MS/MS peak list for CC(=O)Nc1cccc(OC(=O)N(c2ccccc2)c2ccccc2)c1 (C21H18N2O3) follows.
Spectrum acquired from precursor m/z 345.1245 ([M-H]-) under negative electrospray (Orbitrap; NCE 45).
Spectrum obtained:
94.0295 3
108.0450 3 C6H6NO-
122.0242 4
132.0452 3 C8H6NO-
133.0524 8 C8H7NO-
134.0240 10 C7H4NO2-
150.0551 13 C8H8NO2-
168.0809 100 C12H10N-
176.0343 10 C9H6NO3-
345.1240 5 C21H17N2O3-
